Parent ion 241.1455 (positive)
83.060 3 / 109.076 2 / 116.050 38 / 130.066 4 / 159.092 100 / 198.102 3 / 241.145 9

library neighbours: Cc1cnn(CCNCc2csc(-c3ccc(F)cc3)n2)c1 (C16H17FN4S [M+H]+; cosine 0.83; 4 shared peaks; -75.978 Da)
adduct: [M+H]+
candidate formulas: C11H17FN4O (-1.7 ppm), C14H16N4 (+3.0 ppm), C10H21FO5 (+3.8 ppm), C8H18F2N4O2 (-6.5 ppm), C11H22F2OS (+9.5 ppm); 10 CHNOPSFCl formulas within 10 ppm
formula: C14H16N4
fragments: 159.092 C10H11N2+, 130.066 C9H8N+, 116.050 C8H6N+
smiles: Cc1cnn(CCNCc2ccc(C#N)cc2)c1
instrument: Bruker timsTOF Pro 2
collision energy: 20 eV
ccs: 162.6
